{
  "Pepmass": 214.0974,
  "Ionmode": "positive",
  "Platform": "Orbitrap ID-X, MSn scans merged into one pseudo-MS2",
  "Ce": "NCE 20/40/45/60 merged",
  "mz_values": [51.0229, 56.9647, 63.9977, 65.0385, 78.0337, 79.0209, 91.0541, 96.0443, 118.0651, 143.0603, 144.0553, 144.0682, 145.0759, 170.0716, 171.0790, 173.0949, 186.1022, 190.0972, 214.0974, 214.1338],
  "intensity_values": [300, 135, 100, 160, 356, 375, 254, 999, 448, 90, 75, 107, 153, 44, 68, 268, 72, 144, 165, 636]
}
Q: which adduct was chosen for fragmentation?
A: [M+H-H2O]+
Q: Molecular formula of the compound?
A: C12H13N3O2
Q: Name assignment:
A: 5-(propan-2-yl)-1-(pyridin-2-yl)-1H-pyrazole-3-carboxylic acid
Q: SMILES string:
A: CC(C)c1cc(C(=O)O)nn1-c1ccccn1
